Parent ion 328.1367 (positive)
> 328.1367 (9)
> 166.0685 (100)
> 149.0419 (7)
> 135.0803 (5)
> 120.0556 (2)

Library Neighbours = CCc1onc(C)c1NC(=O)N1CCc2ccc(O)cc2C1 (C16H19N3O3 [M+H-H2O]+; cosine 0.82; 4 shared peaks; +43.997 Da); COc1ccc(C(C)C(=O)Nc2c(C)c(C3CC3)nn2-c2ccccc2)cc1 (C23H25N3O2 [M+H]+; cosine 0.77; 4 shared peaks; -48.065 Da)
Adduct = [M+H-H2O]+
Candidate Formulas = C10H25FN5O3PS (0.0 ppm), C19H23NO3S (+0.4 ppm), C9H24FN7O2S2 (-4.9 ppm); 30 CHNOPSFCl formulas within 5 ppm
Formula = C19H23NO3S
Fragments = 166.0685 C9H12NS+; 149.0419 C9H9S+; 135.0803 C9H11O+
Groups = amide, alcohol, benzene ring, thiophene
Smiles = CCOc1ccc(CC(=O)NCC(O)(c2cccs2)C2CC2)cc1
Instrument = Orbitrap ID-X
Collision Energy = NCE 15
